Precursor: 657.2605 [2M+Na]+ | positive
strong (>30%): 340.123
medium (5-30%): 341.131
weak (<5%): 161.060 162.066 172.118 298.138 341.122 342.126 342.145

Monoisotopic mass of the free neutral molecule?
317.1351
Composition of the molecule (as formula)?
C14H18F3N3O2
The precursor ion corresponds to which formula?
C28H36F6N6NaO4+
Determine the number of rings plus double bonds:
6
Q: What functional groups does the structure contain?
amide; piperidine; pyrazole; trifluoromethyl
Which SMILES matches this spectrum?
CCn1cc(C(=O)N2CCCC3OCCC32)c(C(F)(F)F)n1
Any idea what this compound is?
4-[(3aR,7aR)-octahydrofuro[3,2-b]pyridine-4-carbonyl]-1-ethyl-3-(trifluoromethyl)-1H-pyrazole
Which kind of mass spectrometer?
Bruker timsTOF Pro 2
Collision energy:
60 eV
Collision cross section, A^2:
249.8
